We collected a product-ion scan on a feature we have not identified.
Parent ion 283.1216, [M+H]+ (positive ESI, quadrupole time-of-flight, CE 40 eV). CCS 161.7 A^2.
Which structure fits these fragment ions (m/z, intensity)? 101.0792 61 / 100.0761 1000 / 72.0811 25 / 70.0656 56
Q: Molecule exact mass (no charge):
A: 282.1135
Q: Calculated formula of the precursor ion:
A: C14H20ClN2O2+
Q: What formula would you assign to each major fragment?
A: 100.0761 C5H10NO+; 70.0656 C4H8N+
Q: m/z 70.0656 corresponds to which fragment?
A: C4H8N+
Q: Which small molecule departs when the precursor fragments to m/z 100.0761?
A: C9H10ClNO
Q: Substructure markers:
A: 100.0761 = methylene-morpholinium
Q: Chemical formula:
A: C14H19ClN2O2
Q: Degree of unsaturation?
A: 6
Q: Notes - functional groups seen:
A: amide, tertiary amine, benzene ring, morpholine, aryl chloride
Q: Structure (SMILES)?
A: O=C(CN1CCOCC1)NCCc1ccc(Cl)cc1
